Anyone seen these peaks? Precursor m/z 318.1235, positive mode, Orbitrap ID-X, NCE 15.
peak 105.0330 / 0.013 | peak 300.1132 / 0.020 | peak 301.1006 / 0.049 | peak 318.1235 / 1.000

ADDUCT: [M+H]+
NEUTRAL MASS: 317.1164
CANDIDATE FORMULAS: C19H15N3O2 (-0.6 ppm), C14H18F3N3S (-3.6 ppm), C16H16FN3O3 (-4.2 ppm); 27 CHNOPSFCl formulas within 5 ppm
FORMULA: C19H15N3O2
PRECURSOR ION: C19H16N3O2+
SMILES: c1cccc(C(=O)Nc2ccc(NC(=O)c3cccnc3)cc2)c1
